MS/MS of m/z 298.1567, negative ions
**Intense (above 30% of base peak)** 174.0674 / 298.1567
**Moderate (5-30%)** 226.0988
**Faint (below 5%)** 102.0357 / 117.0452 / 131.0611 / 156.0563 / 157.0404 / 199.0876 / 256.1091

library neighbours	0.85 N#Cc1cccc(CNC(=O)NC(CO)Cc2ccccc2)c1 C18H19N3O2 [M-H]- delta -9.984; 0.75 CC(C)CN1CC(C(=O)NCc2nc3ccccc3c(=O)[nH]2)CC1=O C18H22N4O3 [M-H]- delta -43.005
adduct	[M-H]-
formula	C17H21N3O2
rdbe	9
smiles	c1(C#N)ccc(NCC(=O)NC2(CC=C)CCOCC2)cc1
instrument	Bruker timsTOF Pro 2
collision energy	20 eV
ccs	176.9
